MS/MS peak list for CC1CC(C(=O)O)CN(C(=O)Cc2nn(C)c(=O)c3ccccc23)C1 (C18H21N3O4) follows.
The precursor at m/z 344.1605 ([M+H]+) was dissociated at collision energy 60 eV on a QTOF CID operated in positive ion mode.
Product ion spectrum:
strong (>30%): 145.053 146.061 [C9H8NO+] 155.061 [C10H7N2+] 173.072 [C10H9N2O+]
medium (5-30%): 77.040 [C6H5+] 91.055 [C7H7+] 98.097 [C6H12N+] 103.055 104.026 116.050 [C8H6N+] 117.058 [C8H7N+] 118.042 118.066 [C8H8N+] 128.051 [C9H6N+] 144.045 [C9H6NO+] 145.077 [C9H9N2+]
Collision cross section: 181.1
